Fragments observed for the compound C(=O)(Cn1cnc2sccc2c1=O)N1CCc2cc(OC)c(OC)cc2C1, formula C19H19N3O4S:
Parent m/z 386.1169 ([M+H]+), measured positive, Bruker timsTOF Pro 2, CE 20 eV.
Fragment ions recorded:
large (30-100%): 193.0069 [C8H5N2O2S+],194.1182 [C11H16NO2+],386.1176 [C19H20N3O4S+]
medium (5-30%): 165.0121 [C7H5N2OS+],192.1013 [C11H14NO2+]
small (0-5%): 195.0032,195.0238,327.1382
Collision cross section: 198.2
